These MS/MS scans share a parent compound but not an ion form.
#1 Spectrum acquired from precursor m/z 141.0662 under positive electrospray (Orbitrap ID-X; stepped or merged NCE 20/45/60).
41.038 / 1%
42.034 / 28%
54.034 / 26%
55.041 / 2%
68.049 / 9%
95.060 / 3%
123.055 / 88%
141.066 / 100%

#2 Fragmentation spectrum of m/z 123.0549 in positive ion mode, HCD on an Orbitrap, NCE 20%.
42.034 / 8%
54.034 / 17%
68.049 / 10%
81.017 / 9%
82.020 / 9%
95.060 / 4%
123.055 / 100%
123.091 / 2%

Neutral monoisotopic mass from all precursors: 140.0589 from 141.0662 as [M+H]+, 140.0582 from 123.0549 as [M+H-H2O]+.
{"formula": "C6H8N2O2", "fragments": "from the [M+H]+ precursor, 123.055 C6H7N2O+; 95.060 C5H7N2+", "smiles": "Cc1cn(C)nc1C(=O)O"}
